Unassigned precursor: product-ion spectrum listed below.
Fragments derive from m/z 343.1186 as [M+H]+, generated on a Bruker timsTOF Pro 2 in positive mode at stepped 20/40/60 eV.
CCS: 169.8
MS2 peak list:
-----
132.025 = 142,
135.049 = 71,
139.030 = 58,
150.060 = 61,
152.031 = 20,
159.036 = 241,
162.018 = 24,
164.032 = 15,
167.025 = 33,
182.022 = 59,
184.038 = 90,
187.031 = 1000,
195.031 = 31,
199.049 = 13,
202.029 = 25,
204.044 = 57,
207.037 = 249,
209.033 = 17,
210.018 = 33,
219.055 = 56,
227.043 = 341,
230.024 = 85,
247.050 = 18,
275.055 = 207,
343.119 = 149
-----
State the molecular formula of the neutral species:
C15H14F4N4O
Tentative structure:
O=C(NC1CCCC1)c1nnn(-c2ccccc2F)c1C(F)(F)F
Name:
N-cyclopentyl-1-(2-fluorophenyl)-5-(trifluoromethyl)-1H-1,2,3-triazole-4-carboxamide
